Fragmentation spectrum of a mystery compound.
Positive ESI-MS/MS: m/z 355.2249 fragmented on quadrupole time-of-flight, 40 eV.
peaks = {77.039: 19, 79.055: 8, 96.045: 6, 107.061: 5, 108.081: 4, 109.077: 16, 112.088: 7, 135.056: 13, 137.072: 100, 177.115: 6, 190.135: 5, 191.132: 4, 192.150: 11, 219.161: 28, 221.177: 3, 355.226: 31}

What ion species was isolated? [M+H]+. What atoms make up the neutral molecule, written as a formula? C19H26N6O. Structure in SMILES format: Cc1cc(C(=O)N2CC(c3nc(C(C)C)n[nH]3)C(C3CC3)C2)c(C)nn1.
